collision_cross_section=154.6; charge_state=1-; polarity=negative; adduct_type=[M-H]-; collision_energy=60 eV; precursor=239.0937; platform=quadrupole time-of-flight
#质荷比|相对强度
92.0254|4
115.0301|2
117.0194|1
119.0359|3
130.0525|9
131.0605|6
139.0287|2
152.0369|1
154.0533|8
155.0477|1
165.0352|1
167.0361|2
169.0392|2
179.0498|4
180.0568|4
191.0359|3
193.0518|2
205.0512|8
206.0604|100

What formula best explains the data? C13H12N4O. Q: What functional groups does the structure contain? methoxy; aniline nitrogen; nitrile; benzene ring. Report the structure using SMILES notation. COCc1cccc(Nc2cncc(C#N)n2)c1.
